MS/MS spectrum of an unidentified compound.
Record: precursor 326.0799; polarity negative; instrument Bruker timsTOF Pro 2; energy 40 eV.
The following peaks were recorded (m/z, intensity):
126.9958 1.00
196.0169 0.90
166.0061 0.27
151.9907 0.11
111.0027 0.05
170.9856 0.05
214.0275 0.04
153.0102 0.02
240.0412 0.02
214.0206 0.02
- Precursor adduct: [M-H]-
- Give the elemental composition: C15H18ClNO5
- Tentative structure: CC(C)Oc1ccc(Cl)cc1C(=O)N1CCOC(C(=O)O)C1
